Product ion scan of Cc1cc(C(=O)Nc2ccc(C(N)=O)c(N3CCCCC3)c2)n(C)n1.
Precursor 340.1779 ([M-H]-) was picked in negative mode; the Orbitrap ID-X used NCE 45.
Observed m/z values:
mass/charge	Rel. Int.	Annotation
322.1669	1.00	C18H20N5O-
244.1085	0.57	C13H14N3O2-
41.9981	0.49	CNO-
54.0344	0.32	C3H4N-
95.0610	0.22	C5H7N2-
239.0932	0.12	C13H11N4O-
253.0962	0.11
278.1041	0.07	C15H12N5O-
257.1040	0.07	C13H13N4O2-
175.1234	0.04	C11H15N2-
117.0452	0.04	C7H5N2-
226.0984	0.04	C13H12N3O-
143.0246	0.03	C8H3N2O-
340.1777	0.03	C18H22N5O2-
139.0507	0.02
175.0378	0.02	C8H5N3O2-
